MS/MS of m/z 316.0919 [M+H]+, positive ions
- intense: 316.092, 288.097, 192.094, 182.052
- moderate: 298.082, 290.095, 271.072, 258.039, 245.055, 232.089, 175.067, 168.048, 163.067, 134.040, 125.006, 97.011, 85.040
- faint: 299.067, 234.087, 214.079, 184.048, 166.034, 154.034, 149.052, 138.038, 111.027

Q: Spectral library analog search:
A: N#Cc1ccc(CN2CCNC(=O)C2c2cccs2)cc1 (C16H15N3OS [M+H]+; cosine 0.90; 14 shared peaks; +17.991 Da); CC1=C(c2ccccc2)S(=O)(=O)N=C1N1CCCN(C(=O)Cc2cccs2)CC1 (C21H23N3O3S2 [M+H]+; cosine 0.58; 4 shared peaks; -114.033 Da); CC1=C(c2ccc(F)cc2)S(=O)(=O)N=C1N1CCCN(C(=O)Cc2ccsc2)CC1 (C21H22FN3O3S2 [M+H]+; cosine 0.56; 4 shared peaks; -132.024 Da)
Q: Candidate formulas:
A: C16H14FN3OS (+1.5 ppm), C15H13N3O5 (-2.8 ppm), C18H12F3NO (-7.9 ppm), C9H19FN3O4PS (+9.0 ppm); 55 CHNOPSFCl formulas within 10 ppm
Q: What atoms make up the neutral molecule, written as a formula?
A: C16H14FN3OS
Q: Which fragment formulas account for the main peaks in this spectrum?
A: 288.097 C15H15FN3S+, 245.055 C13H10FN2S+, 192.094 C10H11FN3+, 182.052 C8H10N2OS+, 97.011 C5H5S+
Q: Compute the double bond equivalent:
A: 11
Q: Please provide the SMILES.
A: N#Cc1ccc(F)c(CN2CCNC(=O)C2c2cccs2)c1
Q: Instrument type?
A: Bruker timsTOF Pro 2
Q: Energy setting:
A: 20 eV
Q: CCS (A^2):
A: 173.1
